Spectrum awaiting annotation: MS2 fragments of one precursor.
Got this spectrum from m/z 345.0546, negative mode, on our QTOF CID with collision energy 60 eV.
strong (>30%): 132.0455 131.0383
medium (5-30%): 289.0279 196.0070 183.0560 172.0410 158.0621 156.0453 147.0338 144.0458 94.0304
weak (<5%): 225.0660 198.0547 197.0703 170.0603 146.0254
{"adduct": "[M-H]-", "fragments": "289.0279 C13H9N2O4S-; 196.0070 C8H6NO3S-; 132.0455 C8H6NO-; 131.0383 C8H5NO-; 94.0304 C5H4NO-", "formula": "C16H14N2O5S", "rdbe": "11", "groups": "lactam, aniline nitrogen, sulfonamide, benzene ring", "smiles": "O=C1Cc2cc(S(=O)(=O)Nc3ccc4c(c3)OCCO4)ccc2N1"}
